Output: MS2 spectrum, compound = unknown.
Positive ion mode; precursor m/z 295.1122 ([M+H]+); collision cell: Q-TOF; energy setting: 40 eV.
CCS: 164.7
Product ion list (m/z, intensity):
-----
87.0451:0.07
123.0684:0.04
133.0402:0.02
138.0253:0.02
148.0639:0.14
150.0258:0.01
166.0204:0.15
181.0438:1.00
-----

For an [M+H]+ ion, the uncharged species has mass 295.1122 - 1.0073 = 294.1049 Da.
Taking C14H18N2O3S from the 39 candidates at 10 ppm (+3.8 ppm error, RDBE 7).
Observed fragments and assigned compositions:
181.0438 C8H9N2OS+, loss of C6H10O2
166.0204 C7H6N2OS+, loss of C7H13O2
148.0639 C8H8N2O+, loss of C6H11O2S
87.0451 C4H7O2+, loss of C10H12N2OS
The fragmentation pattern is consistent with c1(OC)ccc2nc(SCCC3OCCCO3)[nH]c2c1, formula C14H18N2O3S.
